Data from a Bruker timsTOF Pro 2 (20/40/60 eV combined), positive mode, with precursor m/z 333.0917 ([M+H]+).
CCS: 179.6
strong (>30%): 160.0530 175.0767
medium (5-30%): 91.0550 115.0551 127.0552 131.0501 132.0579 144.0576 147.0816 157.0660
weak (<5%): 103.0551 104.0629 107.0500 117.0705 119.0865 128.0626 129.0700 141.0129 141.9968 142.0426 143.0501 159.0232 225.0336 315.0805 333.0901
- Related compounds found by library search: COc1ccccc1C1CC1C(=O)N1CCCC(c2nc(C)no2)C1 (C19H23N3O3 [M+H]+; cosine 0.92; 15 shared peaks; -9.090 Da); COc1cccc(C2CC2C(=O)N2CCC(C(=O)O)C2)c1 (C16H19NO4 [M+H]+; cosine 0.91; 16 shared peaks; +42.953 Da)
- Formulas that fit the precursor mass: C10H18F2N2O6S (-2.8 ppm), C16H16N2O4S (+4.1 ppm), C12H20F3O3PS (+6.4 ppm), C17H17O5P (+9.2 ppm); 88 CHNOPSFCl formulas within 10 ppm
- Empirical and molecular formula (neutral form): C16H16N2O4S
- What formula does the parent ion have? C16H17N2O4S+
- Structural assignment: COc1ccccc1C1CC1C(=O)NCc1nc(C(=O)O)cs1
